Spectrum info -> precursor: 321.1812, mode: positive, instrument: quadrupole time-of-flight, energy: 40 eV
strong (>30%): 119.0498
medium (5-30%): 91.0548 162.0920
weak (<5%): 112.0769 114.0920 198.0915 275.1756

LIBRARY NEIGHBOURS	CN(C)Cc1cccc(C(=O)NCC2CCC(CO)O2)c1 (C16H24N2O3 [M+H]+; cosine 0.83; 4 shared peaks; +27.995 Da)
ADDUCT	[M+H]+
NEUTRAL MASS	320.1736
FORMULA	C17H24N2O4
PRECURSOR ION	C17H25N2O4+
SMILES	COCC1(C(=O)O)CCCN1Cc1cccc(C(=O)N(C)C)c1
NAME	1-{[3-(dimethylcarbamoyl)phenyl]methyl}-2-(methoxymethyl)pyrrolidine-2-carboxylic acid
